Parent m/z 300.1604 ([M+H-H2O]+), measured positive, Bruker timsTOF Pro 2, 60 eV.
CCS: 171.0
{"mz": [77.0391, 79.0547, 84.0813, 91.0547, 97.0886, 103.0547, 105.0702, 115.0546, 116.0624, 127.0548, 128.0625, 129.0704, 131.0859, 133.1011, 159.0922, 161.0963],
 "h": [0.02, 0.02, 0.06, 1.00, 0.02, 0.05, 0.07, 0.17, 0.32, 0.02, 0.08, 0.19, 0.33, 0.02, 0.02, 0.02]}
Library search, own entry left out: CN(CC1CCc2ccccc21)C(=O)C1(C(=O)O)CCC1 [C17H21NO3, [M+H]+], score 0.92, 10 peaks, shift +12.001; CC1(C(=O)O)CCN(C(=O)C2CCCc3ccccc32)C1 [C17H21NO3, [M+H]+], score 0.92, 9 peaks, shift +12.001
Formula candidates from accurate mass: C11H23N7O2S (+0.9 ppm), C18H23NO4 (+3.1 ppm), C12H25F2NO6 (-4.1 ppm), C16H20FN5O (-4.7 ppm); 26 CHNOPSFCl formulas within 10 ppm
Formula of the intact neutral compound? C18H23NO4
MS2 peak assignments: 131.0859 C10H11+; 129.0704 C10H9+; 116.0624 C9H8+; 115.0546 C9H7+; 91.0547 C7H7+
Please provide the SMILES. O=C(O)CC1CN(C(=O)C2(Cc3ccccc3)CCC2)CCO1
